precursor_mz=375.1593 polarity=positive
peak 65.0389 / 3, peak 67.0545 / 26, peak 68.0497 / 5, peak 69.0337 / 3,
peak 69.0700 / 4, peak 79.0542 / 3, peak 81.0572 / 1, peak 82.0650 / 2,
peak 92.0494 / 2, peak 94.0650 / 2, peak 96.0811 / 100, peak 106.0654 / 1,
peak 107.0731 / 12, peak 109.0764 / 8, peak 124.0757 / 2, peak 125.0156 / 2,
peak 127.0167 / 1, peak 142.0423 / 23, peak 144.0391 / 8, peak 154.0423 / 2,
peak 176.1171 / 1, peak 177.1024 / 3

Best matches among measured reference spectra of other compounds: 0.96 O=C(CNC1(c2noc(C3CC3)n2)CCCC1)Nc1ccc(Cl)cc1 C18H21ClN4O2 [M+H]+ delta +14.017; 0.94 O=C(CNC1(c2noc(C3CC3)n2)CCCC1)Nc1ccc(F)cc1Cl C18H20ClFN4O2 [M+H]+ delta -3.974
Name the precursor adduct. [M+H]+
Mass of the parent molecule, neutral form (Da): 374.1510
Elemental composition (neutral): C19H23ClN4O2
Fingerprint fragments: 125.0156 = chlorobenzyl
Identified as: N-(3-chloro-4-methylphenyl)-2-{[1-(5-cyclopropyl-1,2,4-oxadiazol-3-yl)cyclopentyl]amino}acetamide
2D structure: Cc1ccc(NC(=O)CNC2(c3noc(C4CC4)n3)CCCC2)cc1Cl
MS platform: Bruker timsTOF Pro 2
CE: 60 eV
CCS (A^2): 191.3
